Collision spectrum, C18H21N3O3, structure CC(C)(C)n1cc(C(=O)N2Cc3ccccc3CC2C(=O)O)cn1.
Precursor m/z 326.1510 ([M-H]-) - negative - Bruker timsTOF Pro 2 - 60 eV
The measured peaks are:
65.998 (24)
67.030 (22)
93.009 (100)
115.055 (35)
122.036 (24)
123.092 (99)
199.088 (30)
226.099 (49)
Ion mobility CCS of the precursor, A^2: 185.4
